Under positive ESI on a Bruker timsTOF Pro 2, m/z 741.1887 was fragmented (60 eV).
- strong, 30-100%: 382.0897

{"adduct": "[2M+Na]+", "formula": "C19H18FNO3S"}
